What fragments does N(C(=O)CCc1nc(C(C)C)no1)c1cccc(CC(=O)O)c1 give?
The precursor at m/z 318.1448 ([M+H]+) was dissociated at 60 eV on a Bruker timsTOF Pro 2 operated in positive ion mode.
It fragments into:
{(106.0663 100), (132.0814 99), (115.0551 86), (117.0582 74), (142.0660 45), (79.0553 44), (77.0397 43), (188.0713 41), (89.0394 30), (160.0766 28), (128.0507 27), (91.0553 23)}
Ion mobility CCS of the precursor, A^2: 177.5
